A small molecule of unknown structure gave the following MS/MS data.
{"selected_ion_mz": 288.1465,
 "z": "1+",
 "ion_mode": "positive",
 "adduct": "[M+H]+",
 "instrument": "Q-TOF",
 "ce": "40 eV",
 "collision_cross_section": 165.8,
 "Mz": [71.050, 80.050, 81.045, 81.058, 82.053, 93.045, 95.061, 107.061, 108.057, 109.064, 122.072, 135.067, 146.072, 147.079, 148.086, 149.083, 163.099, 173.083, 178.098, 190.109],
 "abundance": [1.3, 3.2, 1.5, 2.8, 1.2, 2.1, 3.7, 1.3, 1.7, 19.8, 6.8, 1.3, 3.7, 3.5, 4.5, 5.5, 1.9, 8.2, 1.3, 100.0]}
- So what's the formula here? C14H17N5O2
- Moieties: amide, pyrazole
- Any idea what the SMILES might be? Cc1ccc(-n2nc(C)cc2NC(=O)C2CCOC2)nn1
